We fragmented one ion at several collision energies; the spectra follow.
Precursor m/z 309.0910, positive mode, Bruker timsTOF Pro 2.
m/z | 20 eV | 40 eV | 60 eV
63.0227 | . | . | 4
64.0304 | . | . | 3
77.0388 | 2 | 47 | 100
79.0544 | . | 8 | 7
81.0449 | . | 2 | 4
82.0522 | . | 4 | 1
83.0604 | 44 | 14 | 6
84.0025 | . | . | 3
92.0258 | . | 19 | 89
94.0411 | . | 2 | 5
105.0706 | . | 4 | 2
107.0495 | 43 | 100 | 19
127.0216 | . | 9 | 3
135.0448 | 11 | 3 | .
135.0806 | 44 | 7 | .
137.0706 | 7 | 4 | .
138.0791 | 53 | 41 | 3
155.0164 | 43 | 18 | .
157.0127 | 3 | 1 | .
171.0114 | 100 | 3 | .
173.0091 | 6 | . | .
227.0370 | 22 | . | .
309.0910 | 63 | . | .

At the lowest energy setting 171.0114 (C7H7O3S+) is the base peak; at the highest, 77.0388 (C6H5+) is.
Ion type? [M+H]+
Give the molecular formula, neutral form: C14H16N2O4S
Annotation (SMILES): COc1cccc(S(=O)(=O)C(C)c2nc(C3CC3)no2)c1
